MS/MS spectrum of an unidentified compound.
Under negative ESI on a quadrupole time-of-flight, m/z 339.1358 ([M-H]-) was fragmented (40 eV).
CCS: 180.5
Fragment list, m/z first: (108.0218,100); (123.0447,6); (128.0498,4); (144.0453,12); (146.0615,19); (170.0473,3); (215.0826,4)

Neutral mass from [M-H]-: 339.1358 + 1.0073 = 340.1431 Da.
Got 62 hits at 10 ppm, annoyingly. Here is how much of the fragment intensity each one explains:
C12H20N8O2S +0.2 ppm, 100%
C16H21FN2O5 -1.1 ppm, 100%
C19H20N2O4 +2.3 ppm, 100%
Rather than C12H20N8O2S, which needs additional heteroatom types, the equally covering C19H20N2O4 is selected (+2.3 ppm, RDBE 11).
Main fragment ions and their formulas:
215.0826 C12H11N2O2-, loss of C7H8O2
146.0615 C9H8NO-, loss of C10H11NO3
144.0453 C9H6NO-, loss of C10H13NO3
128.0498 C9H6N-, loss of C10H13NO4
123.0447 C7H7O2-, loss of C12H12N2O2
108.0218 C6H4O2-, loss of C13H15N2O2
Result: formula C19H20N2O4, SMILES c12ccccc1NC(=O)CC2C(=O)NCCOc1ccc(OC)cc1
